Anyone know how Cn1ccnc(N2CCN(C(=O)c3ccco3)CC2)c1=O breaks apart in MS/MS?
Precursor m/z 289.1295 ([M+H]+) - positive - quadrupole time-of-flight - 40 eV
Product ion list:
(164.072,6%) C9H10NO2+
(152.082,13%) C7H10N3O+
(138.056,25%) C7H8NO2+
(125.072,9%) C6H9N2O+
(95.014,100%) C5H3O2+
CCS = 160.8
